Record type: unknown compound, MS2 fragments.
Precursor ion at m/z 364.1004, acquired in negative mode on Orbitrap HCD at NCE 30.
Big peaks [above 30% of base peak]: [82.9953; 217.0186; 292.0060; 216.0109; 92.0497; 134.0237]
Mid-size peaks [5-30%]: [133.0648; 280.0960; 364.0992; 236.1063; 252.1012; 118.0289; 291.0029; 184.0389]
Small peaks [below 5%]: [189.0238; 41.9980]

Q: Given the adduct [M-H]-, what is the neutral mass? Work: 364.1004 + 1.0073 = 365.1077 Da.
With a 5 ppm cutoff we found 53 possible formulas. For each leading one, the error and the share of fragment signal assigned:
C15H20N5O2PS +0.4 ppm, 85%
C14H16FN7O2S +1.8 ppm, 88%
C21H19NO3S -2.4 ppm, 98%
C12H21FN5O3PS -2.7 ppm, 87%
C13H21ClFN5O2S -3.2 ppm, 87%
Most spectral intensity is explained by C21H19NO3S; it sits at -2.4 ppm with RDBE 13.
Product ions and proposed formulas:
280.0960 C17H14NO3-, loss of C4H4S
252.1012 C16H14NO2-, loss of C5H4OS
236.1063 C16H14NO-, loss of C5H4O2S
217.0186 C11H7NO2S-, loss of C10H11O
216.0109 C11H6NO2S-, loss of C10H12O
134.0237 C7H4NO2-, loss of C14H14OS
133.0648 C9H9O-, loss of C12H9NO2S
92.0497 C6H6N-, loss of C15H12O3S
82.9953 C4H3S-, loss of C17H15NO3
Likely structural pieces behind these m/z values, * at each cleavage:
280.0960 *C(=O)Nc1cccc(OCC(=O)c2ccc(C)c(C)c2)c1
252.1012 *Nc1cccc(OCC(=O)c2ccc(C)c(C)c2)c1
217.0186 *Oc1cccc(NC(=O)c2cccs2)c1
216.0109 *Oc1cccc(NC(=O)c2cccs2)c1
Hence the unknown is Cc1ccc(C(=O)COc2cccc(NC(=O)c3cccs3)c2)cc1C, corresponding to C21H19NO3S.
Isomeric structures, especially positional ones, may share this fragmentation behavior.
